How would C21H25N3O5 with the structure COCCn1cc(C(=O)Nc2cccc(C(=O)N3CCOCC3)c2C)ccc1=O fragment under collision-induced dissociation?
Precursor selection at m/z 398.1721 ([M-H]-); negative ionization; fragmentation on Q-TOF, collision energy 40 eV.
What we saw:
LARGE (30-100%): 94.0299 120.0460 245.0933 398.1746
MEDIUM (5-30%): 92.0511 132.0452 176.0352 340.1304 366.1457 380.1602
SMALL (0-5%): 152.0716
